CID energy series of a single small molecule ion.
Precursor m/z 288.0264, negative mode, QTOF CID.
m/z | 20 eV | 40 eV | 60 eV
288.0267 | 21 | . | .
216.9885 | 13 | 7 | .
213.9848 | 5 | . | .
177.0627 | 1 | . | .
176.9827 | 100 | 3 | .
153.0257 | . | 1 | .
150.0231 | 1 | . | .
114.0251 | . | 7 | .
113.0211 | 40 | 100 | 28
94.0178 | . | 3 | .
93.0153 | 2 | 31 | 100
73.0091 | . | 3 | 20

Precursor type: [M-H]-. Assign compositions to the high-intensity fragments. 176.9827 C6H3F2O2S-; 113.0211 C6H3F2-. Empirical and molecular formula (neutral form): C10H9F2N3O3S. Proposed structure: c1(CC)nc(NS(=O)(=O)c2cc(F)ccc2F)no1.
